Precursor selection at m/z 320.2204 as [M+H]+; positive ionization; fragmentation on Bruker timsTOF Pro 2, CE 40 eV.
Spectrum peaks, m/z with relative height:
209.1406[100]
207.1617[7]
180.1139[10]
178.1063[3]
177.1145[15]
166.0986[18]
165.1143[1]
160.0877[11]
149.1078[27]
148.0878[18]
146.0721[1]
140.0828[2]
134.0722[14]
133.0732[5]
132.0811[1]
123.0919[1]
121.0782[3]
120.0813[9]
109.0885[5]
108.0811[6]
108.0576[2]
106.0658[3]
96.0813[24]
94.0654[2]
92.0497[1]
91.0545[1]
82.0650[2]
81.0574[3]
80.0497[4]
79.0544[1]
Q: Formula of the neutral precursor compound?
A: C15H25N7O
Q: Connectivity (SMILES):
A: COCc1n[nH]c(C2CCCCN2Cc2ncnn2C(C)C)n1
